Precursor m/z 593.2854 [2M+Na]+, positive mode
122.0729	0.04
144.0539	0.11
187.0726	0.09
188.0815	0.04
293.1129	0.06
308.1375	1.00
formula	C16H19N3O2
fragments	308.1375 C16H19N3NaO2+; 144.0539 C6H7N3Na+; 122.0729 C6H8N3+
smiles	Cc1cccc(C)c1OCC(=O)N1CCc2[nH]ncc2C1
instrument	Bruker timsTOF Pro 2
collision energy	60 eV
ccs	250.3
